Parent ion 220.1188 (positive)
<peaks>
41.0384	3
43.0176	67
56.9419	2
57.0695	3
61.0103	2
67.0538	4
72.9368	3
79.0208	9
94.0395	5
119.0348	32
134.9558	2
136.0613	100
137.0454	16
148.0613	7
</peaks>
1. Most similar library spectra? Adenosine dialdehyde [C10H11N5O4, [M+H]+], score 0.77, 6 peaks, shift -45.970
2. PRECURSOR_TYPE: [M+H]+
3. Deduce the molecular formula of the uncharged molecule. C10H13N5O
4. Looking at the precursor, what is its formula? C10H14N5O+
5. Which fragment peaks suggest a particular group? 136.0613 = protonated adenine
6. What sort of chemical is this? Organoheterocyclic compounds > Imidazopyrimidines
7. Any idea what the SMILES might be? c1nc2ncnc(NCC=C(C)CO)c2[nH]1
8. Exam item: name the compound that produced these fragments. trans-Zeatin
9. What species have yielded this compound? Zea mays, Solanum lycopersicum, Arabidopsis thaliana and 11 more
10. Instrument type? Orbitrap ID-X
11. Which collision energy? NCE 60%
